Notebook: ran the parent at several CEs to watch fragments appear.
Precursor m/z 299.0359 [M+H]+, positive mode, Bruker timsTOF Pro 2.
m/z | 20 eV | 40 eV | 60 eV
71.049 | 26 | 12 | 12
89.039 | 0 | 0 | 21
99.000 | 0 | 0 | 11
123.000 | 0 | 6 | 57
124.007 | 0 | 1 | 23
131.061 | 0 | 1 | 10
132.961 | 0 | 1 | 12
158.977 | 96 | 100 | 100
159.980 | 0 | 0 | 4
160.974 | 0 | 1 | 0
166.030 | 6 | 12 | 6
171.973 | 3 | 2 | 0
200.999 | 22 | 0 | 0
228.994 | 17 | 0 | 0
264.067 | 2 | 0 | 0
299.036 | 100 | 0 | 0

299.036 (C13H13Cl2N2O2+) is most intense at low collision energy but is overtaken by 158.977 (C7H5Cl2+) at high collision energy.
Question: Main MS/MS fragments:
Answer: 228.994 C9H7Cl2N2O+; 200.999 C8H7Cl2N2+; 158.977 C7H5Cl2+; 123.000 C7H4Cl+; 89.039 C7H5+; 71.049 C4H7O+
Question: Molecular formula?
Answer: C13H12Cl2N2O2
Question: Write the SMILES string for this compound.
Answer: Clc1cccc(Cl)c1Cc1noc(C2CCCO2)n1
